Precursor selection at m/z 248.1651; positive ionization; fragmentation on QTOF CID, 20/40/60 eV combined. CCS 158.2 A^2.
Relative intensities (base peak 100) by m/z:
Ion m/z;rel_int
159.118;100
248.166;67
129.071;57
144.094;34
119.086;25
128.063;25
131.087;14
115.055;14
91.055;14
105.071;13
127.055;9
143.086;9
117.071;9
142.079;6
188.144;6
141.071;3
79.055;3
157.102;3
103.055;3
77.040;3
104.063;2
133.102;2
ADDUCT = [M+H]+
FORMULA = C15H21NO2
SMILES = Cc1ccc(C2CCCN2CCC(=O)O)cc1C
